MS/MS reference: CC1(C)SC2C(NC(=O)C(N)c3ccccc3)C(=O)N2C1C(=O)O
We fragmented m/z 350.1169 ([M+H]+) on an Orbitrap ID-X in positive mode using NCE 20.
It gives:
BIG PEAKS (>30%): 106.0649 [C7H8N+] / 192.0476 [C10H10NOS+]. MID-SIZE PEAKS (5-30%): 160.0425 [C6H10NO2S+] / 174.0549 [C10H8NO2+]. SMALL PEAKS (<5%): 70.0650 [C4H8N+] / 114.0007 [C4H4NOS+] / 164.0526 / 211.0712 [C9H11N2O4+].
